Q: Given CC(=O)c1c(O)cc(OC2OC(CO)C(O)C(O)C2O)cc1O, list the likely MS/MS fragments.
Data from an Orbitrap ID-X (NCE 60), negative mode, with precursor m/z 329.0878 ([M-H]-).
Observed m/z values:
191.035[22]
179.035[23]
167.035[476]
151.004[39]
149.024[24]
125.024[99]
123.045[999]
95.050[33]
83.014[90]
81.034[182]
57.034[24]
